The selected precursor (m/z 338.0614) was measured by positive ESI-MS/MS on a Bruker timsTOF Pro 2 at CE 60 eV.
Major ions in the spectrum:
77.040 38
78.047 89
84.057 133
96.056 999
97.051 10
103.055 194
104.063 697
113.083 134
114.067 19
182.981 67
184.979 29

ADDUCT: [M+H]+
NEUTRAL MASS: 337.0538
FORMULA: C13H16BrN5O
GROUPS: urea, benzene ring, aryl bromide
SMILES: Cc1nc(CNC(=O)NC(C)c2ccc(Br)cc2)n[nH]1
